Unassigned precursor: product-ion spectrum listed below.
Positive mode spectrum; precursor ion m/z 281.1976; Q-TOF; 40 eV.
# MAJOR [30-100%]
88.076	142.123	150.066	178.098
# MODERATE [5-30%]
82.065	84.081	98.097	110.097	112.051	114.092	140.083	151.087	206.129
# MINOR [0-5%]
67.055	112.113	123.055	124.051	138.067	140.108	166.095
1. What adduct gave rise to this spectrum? [M+H]+
2. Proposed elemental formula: C14H24N4O2
3. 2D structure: CCOc1cc(NC2CCN(CCOC)CC2)ncn1
